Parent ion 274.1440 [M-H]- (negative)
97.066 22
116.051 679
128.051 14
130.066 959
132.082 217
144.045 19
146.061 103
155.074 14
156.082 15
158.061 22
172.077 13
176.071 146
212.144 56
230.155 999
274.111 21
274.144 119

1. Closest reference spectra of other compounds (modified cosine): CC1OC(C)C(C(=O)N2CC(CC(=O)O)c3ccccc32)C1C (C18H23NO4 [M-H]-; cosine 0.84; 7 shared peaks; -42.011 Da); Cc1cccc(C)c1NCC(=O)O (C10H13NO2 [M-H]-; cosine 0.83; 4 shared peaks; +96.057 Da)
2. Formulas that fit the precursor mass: C10H22N5O2P (+0.6 ppm), C11H21F4NO2 (+1.6 ppm), C16H21NO3 (-3.2 ppm); 6 CHNOPSFCl formulas within 5 ppm
3. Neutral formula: C16H21NO3
4. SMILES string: CC(C)(C)CC(=O)N1CC(CC(=O)O)c2ccccc21
5. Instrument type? Orbitrap ID-X, MSn scans merged into one pseudo-MS2
6. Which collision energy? NCE 20/30/40/60 merged
